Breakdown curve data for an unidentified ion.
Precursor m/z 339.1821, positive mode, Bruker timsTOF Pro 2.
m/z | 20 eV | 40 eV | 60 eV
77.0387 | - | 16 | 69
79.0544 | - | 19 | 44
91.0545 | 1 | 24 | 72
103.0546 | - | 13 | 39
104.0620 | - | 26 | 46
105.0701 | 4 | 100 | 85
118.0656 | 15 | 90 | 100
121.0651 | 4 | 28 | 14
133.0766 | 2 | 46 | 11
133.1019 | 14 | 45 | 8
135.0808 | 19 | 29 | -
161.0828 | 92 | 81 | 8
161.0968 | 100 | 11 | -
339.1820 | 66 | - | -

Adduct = [M+H]+
Formula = C19H22N4O2
Smiles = C(Oc1ccc(C)cc1C)C(O)Cn1nnc(-c2ccc(C)cc2)n1
